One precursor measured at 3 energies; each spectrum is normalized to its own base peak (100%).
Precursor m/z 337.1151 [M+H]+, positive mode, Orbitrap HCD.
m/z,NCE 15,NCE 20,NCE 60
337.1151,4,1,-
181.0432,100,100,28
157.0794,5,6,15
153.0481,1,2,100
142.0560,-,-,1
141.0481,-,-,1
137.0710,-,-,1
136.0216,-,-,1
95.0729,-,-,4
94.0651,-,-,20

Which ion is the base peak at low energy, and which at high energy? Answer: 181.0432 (C8H9N2OS+) and 153.0481 (C7H9N2S+), respectively.
Interpreted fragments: 181.0432 C8H9N2OS+; 157.0794 C7H13N2S+; 153.0481 C7H9N2S+. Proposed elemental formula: C15H20N4OS2. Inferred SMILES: Cc1cc(C)nc(SCC(=O)Nc2nc(C(C)(C)C)cs2)n1.
